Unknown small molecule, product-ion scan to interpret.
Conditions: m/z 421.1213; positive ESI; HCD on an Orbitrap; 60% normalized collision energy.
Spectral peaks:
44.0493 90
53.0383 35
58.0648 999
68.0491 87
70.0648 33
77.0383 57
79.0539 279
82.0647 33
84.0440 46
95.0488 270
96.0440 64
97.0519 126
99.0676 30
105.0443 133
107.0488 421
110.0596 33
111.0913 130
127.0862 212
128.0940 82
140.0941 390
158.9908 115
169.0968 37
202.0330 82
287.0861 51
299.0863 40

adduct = [M+H]+
formula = C20H21FN2O5S
smiles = O=C(COc1ccccc1)N1CC2CN(S(=O)(=O)c3ccc(F)cc3)CC(C1)O2
